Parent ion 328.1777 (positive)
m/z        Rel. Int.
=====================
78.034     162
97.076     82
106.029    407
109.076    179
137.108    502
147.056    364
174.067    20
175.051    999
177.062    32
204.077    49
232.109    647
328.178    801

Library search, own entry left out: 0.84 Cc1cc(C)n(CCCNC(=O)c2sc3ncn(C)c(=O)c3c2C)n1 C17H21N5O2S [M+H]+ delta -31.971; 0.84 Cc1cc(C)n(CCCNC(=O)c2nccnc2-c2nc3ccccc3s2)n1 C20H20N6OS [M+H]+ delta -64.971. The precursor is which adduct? [M+H]+. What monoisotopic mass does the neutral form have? 327.1695. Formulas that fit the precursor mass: C14H22FN5O3 (-0.7 ppm), C9H23ClFN9O (+1.9 ppm), C15H26N3O3P (-2.3 ppm), C17H21N5O2 (+2.7 ppm), C10H26FN7S2 (+8.9 ppm); 30 CHNOPSFCl formulas within 10 ppm. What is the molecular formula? C17H21N5O2. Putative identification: N-[3-(3,5-dimethyl-1H-pyrazol-1-yl)propyl]-3,6-dimethyl-[1,2]oxazolo[5,4-b]pyridine-4-carboxamide. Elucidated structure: Cc1cc(C(=O)NCCCn2nc(C)cc2C)c2c(C)noc2n1. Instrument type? Bruker timsTOF Pro 2. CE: stepped 20/40/60 eV. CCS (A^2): 182.3.
